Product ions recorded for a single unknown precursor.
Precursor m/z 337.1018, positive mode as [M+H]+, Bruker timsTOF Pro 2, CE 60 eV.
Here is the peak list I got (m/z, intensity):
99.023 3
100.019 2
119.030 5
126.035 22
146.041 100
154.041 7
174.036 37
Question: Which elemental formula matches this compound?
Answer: C16H17FN2O3S
Question: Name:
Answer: 4-(6-fluoroquinoline-8-carbonyl)-7-methyl-1lambda6,4-thiazepane-1,1-dione
Question: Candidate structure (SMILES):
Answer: CC1CCN(C(=O)c2cc(F)cc3cccnc23)CCS1(=O)=O
